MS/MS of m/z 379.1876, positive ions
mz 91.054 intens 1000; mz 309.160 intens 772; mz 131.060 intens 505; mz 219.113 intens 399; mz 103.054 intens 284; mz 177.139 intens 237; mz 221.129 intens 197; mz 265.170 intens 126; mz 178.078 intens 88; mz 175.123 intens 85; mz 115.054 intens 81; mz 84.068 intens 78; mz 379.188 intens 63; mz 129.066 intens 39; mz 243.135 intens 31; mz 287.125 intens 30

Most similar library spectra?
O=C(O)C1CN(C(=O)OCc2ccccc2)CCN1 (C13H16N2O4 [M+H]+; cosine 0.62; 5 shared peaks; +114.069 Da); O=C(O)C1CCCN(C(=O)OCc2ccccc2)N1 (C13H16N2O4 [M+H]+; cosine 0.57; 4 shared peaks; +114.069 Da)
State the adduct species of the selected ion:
[M+H]+
Neutral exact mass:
378.1804
Formula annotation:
C20H22N6O2
Are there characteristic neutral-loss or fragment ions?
91.054 = benzyl/tropylium
Identify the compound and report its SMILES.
O=C(OCc1ccccc1)N1CCN(C(c2ccccc2)c2nn[nH]n2)CC1
Instrument:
Orbitrap ID-X
Collision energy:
NCE 20
